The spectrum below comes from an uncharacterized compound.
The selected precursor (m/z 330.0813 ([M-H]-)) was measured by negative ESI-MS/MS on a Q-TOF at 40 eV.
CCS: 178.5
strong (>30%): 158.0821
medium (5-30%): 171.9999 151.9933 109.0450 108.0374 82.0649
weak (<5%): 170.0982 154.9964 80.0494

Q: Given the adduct [M-H]-, what is the neutral mass? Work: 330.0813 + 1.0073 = 331.0886 Da.
formula_candidates=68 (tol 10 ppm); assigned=C14H18FNO5S; error=-1.2 ppm; rdbe=6
Consistent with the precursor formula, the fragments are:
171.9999 C7H5FO2S-, loss of C7H12NO3
158.0821 C7H12NO3-, loss of C7H5FO2S
151.9933 C7H4O2S-, loss of C7H13FNO3
109.0450 C7H6F-, loss of C7H11NO5S
82.0649 C5H8N-, loss of C9H9FO5S
Each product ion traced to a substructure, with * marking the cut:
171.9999 *S(=O)(=O)Cc1ccccc1F
158.0821 *N1CCCC1(COC)C(=O)O
151.9933 *c1ccccc1CS(*)(=O)=O
109.0450 *Cc1ccccc1F
Taken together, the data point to COCC1(C(=O)O)CCCN1S(=O)(=O)Cc1ccccc1F (C14H18FNO5S).
